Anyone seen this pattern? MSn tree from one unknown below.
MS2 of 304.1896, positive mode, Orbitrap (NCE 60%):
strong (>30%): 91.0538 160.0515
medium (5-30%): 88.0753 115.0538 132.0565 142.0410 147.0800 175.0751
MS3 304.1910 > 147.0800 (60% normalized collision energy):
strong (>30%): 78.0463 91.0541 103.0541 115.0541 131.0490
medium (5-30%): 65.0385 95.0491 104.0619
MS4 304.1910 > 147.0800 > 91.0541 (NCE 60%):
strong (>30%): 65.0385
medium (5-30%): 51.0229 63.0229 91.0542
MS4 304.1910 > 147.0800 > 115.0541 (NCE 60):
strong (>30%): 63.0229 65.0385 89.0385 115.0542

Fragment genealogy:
C18H26NO3+ -(C8H15NO2)-> C10H11O+ -(C3H4O)-> C7H7+
C18H26NO3+ -(C8H15NO2)-> C10H11O+ -(CH4O)-> C9H7+
1. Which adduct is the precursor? [M+H]+
2. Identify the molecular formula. C18H25NO3
3. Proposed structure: COc1ccc(C2CC2C(=O)N2CCC(C)OC(C)C2)cc1
